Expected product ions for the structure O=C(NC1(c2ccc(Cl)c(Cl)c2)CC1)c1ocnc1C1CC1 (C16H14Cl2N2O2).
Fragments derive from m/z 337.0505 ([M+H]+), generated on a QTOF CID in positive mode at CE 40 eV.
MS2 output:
s (over 30%) at m/z 80.0503 108.0451 136.0402.
m (5 to 30%) at m/z 81.0342 109.0289 115.0547 149.0163 150.0238.
w (up to 5%) at m/z 78.0350 171.9727.
